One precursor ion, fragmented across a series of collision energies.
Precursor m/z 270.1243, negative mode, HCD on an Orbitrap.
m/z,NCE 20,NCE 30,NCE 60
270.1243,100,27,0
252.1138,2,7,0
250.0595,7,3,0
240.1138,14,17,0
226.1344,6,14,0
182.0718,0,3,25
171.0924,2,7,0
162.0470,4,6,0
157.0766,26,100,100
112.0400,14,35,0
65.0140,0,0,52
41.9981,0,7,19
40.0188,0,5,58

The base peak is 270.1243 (C15H16N3O2-) when the collision energy is low and 157.0766 (C10H9N2-) when it is high.
Q: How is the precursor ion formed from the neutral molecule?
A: [M-H]-
Q: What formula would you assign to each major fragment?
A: 240.1138 C14H14N3O-, 226.1344 C14H16N3-, 182.0718 C11H8N3-, 157.0766 C10H9N2-, 112.0400 C5H6NO2-, 65.0140 C3HN2-, 41.9981 CNO-, 40.0188 C2H2N-
Q: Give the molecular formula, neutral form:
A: C15H17N3O2
Q: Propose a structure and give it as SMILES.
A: Cc1ccc(-c2cc(C(=O)NC3(CO)CC3)[nH]n2)cc1
